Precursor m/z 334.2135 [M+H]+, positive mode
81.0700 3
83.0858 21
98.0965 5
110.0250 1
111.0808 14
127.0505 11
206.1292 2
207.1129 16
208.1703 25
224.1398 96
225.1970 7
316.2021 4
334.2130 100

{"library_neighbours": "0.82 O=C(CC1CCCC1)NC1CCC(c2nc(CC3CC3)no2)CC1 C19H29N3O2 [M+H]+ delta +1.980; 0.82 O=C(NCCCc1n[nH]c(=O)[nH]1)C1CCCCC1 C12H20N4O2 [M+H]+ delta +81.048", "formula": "C18H27N3O3", "fragments": "225.1970 C13H25N2O+; 224.1398 C11H18N3O2+; 208.1703 C13H22NO+; 207.1129 C11H15N2O2+; 127.0505 C5H7N2O2+; 111.0808 C7H11O+; 98.0965 C6H12N+; 83.0858 C6H11+", "smiles": "CC1CCCC1C(=O)NCC1CCC(NC(=O)Cc2ccon2)C1", "instrument": "Bruker timsTOF Pro 2", "collision_energy": "20 eV", "ccs": "182.8"}
